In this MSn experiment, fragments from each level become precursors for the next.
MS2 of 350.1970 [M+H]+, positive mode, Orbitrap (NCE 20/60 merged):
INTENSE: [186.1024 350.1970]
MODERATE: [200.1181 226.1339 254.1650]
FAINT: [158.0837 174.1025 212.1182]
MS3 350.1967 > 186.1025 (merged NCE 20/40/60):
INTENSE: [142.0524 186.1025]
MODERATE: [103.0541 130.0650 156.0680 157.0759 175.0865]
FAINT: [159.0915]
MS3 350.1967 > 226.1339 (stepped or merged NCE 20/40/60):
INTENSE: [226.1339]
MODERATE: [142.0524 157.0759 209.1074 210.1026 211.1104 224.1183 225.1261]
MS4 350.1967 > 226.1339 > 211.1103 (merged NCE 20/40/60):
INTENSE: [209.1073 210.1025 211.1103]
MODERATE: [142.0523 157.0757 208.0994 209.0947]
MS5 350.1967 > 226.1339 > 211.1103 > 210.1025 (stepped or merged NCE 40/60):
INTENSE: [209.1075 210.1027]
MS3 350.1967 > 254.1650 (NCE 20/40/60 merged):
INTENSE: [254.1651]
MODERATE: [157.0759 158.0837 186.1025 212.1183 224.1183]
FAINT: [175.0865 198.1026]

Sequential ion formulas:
C20H24N5O+ -(C9H12N2O)-> C11H12N3+
C20H24N5O+ -(C6H8N2O)-> C14H16N3+ -(CH3)-> C13H13N3+ -(H)-> C13H12N3+
C20H24N5O+ -(C4H4N2O)-> C16H20N3+
formula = C20H23N5O
smiles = Cc1cc(C)c2ccc(N3CCC(COc4cnccn4)CC3)nc2n1
